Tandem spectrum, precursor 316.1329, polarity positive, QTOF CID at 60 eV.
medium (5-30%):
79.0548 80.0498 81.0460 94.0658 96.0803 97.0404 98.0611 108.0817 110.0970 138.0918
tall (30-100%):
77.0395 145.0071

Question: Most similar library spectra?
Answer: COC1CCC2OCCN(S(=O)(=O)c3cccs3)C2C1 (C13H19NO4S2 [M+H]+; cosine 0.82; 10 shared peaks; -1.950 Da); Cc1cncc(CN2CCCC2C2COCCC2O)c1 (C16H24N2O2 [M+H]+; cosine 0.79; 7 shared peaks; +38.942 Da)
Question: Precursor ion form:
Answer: [M+H]+
Question: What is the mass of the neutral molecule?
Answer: 315.1253
Question: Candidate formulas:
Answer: C11H15F2N7O2 (+0.3 ppm), C13H21N3O4S (+1.1 ppm), C16H18ClN5 (+1.7 ppm), C10H22FN3O5S (-2.5 ppm), C15H23Cl2N3 (-4.1 ppm); 46 CHNOPSFCl formulas within 10 ppm
Question: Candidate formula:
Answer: C13H21N3O4S
Question: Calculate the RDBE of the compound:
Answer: 5
Question: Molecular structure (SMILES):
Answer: C12CCC(OC)CC1N(S(=O)(=O)c1cnn(C)c1)CCO2
